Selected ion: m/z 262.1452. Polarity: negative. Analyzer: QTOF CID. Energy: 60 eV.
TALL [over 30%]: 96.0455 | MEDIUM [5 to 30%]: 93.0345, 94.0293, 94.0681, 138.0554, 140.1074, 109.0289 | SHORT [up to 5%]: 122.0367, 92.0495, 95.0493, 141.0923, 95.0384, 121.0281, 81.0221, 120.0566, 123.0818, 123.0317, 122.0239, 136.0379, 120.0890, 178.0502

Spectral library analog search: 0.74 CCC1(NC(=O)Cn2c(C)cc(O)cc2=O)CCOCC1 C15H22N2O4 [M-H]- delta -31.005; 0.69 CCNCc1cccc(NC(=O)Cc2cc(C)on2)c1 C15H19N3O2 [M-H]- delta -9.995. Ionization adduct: [M-H]-. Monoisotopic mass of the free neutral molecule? 263.1521. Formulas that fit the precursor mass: C15H21NO3 (+1.3 ppm), C13H23F2NS (+2.1 ppm), C8H18FN7O2 (+7.1 ppm), C13H18FN5 (-8.2 ppm); 8 CHNOPSFCl formulas within 10 ppm. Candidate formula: C15H21NO3. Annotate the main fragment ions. 138.0554 C7H8NO2-, 96.0455 C5H6NO-, 93.0345 C6H5O-. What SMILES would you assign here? O=C(CC1CCCCC1)NCc1cc(O)cc(O)c1. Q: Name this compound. 2-cyclohexyl-N-[(3,5-dihydroxyphenyl)methyl]acetamide.
